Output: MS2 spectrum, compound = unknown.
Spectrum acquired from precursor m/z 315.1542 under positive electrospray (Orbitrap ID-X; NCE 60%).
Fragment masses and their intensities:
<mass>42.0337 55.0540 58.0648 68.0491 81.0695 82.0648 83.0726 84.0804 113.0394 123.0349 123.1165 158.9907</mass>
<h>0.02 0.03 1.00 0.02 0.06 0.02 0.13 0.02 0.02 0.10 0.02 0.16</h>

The [M+H]+ assignment implies a neutral mass of 315.1542 - 1.0073 = 314.1469 Da.
At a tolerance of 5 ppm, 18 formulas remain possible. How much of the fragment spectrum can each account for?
C13H17F3N6 +0.8 ppm, 89%
C15H23FN2O2S +1.6 ppm, 100%
C14H22N2O6 -2.7 ppm, 82%
C10H18F4N6O -2.9 ppm, 84%
C10H24ClFN6S +4.3 ppm, 92%
Formula C15H23FN2O2S matches the most product ion signal (+1.6 ppm, 5 rings plus double bonds).
Breaking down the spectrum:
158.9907 C6H4FO2S+, loss of C9H20N2
83.0726 C5H9N+, loss of C10H15FNO2S
81.0695 C6H9+, loss of C9H15FN2O2S
58.0648 C3H8N+, loss of C12H16FNO2S
55.0540 C4H7+, loss of C11H17FN2O2S
Proposed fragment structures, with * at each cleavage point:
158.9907 *S(=O)(=O)c1ccccc1F
Everything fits CC1(C)CC(NS(=O)(=O)c2ccccc2F)CC(C)(C)N1, a C15H23FN2O2S molecule.
